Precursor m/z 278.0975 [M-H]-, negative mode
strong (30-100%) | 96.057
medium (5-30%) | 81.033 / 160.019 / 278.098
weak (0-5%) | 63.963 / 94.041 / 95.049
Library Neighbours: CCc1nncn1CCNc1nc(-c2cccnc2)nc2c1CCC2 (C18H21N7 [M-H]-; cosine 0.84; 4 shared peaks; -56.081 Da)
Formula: C13H17N3O2S
Fragments: 160.019 C4H6N3O2S-; 96.057 C4H6N3-
Smiles: CC(CS(=O)(=O)Nc1ccnn1C)c1ccccc1
Instrument: Bruker timsTOF Pro 2
Collision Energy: 20/40/60 eV combined
Ccs: 164.0
